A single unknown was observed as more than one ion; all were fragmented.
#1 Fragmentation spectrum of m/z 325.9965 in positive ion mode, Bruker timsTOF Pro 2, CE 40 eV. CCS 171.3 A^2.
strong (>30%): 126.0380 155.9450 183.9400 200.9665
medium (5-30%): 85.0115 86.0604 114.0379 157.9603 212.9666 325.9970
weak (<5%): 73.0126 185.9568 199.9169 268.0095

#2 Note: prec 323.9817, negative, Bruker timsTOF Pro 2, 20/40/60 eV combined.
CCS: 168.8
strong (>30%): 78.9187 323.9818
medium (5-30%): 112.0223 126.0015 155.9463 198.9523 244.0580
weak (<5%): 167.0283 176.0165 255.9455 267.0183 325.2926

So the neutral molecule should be 324.9892 from 325.9965 as [M+H]+, 324.9890 from 323.9817 as [M-H]-.
Formula: C12H12BrN3OS
Fragments: from the [M-H]- precursor, 198.9523 C6H4BrN2O-; 167.0283 C7H7N2OS-; 155.9463 C5H3BrN-; 112.0223 C5H6NS-; 78.9187 Br-
Smiles: Cc1nc(C)c(CNC(=O)c2cncc(Br)c2)s1
Name: 5-bromo-N-[(2,4-dimethyl-1,3-thiazol-5-yl)methyl]pyridine-3-carboxamide
